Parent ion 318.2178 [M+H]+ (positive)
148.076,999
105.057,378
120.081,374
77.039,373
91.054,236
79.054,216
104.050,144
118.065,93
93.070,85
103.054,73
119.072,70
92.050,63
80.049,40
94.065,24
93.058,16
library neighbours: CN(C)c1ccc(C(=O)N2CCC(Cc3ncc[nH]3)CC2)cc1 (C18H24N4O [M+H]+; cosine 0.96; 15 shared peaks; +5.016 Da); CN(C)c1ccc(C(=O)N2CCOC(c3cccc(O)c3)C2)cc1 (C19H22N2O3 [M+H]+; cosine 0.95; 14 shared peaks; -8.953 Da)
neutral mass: 317.2103
formula: C18H27N3O2
groups: amide, aniline nitrogen, benzene ring
smiles: CN(C)c1ccc(C(=O)NCCNC(=O)CC2CCCC2)cc1
name: 2-cyclopentyl-N-(2-{[4-(dimethylamino)phenyl]formamido}ethyl)acetamide
instrument: Bruker timsTOF Pro 2
collision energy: 60 eV
ccs: 186.1
